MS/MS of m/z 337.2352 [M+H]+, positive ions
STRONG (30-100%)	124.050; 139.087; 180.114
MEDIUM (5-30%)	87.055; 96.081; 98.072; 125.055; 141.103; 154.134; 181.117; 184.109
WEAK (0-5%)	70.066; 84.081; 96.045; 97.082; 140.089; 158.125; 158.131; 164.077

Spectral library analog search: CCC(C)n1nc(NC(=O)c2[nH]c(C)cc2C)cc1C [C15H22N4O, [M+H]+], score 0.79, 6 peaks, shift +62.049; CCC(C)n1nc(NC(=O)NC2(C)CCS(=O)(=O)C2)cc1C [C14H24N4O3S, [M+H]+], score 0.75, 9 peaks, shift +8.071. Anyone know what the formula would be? C16H28N6O2. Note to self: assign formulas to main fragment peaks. 184.109 C8H14N3O2+, 180.114 C9H14N3O+, 154.134 C8H16N3+, 141.103 C7H13N2O+, 139.087 C7H11N2O+, 124.050 C5H6N3O+, 98.072 C4H8N3+, 96.081 C6H10N+. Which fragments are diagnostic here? 84.081 = tetrahydropyridinium (piperidine type). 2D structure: Cn1nc(C(C)(C)C)cc1NC(=O)NC1CCN(CC(N)=O)CC1. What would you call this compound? 2-(4-{[(3-tert-butyl-1-methyl-1H-pyrazol-5-yl)carbamoyl]amino}piperidin-1-yl)acetamide. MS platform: Bruker timsTOF Pro 2. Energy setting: 40 eV. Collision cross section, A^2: 192.1.
